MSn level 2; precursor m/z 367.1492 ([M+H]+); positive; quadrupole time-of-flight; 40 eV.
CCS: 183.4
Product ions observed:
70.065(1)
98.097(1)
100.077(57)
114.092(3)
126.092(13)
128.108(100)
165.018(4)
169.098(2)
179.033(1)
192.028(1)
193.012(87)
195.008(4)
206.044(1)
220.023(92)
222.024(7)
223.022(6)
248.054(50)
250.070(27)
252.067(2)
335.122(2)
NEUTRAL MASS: 366.1413
PRECURSOR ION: C18H24FN2O3S+
FRAGMENTS: 220.023 C11H7FNOS+; 193.012 C10H6FOS+; 128.108 C7H14NO+
DIAGNOSTIC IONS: 100.077 = methylene-morpholinium
FORMULA: C18H23FN2O3S
RDBE: 8
GROUPS: amide; methoxy; tertiary amine; benzene ring; morpholine; thiophene; aryl fluoride
SMILES: COCc1c(C(=O)NCCCN2CCOCC2)sc2cccc(F)c12
